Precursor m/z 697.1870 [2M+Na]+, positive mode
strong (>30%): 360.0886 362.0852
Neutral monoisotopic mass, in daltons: 337.0982. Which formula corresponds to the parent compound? C19H16ClN3O. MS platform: Bruker timsTOF Pro 2. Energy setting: 40 eV. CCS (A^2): 252.6.
